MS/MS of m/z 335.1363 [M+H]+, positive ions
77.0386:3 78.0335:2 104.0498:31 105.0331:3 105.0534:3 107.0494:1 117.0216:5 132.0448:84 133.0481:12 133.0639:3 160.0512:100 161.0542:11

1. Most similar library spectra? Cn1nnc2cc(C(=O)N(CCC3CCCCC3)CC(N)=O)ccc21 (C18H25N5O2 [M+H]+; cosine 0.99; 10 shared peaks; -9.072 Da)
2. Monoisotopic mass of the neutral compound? 334.1291
3. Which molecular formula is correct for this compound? C16H14N8O
4. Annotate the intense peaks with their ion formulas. 160.0512 C8H6N3O+; 132.0448 C8H6NO+; 104.0498 C7H6N+
5. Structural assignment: c1cc(NC(=O)c2ccc3c(c2)nnn3C)ccc1Cc1nnn[nH]1
6. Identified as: 1-methyl-N-{4-[(1H-1,2,3,4-tetrazol-5-yl)methyl]phenyl}-1H-1,2,3-benzotriazole-5-carboxamide
7. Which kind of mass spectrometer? Bruker timsTOF Pro 2
8. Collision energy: 40 eV
9. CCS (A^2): 173.4
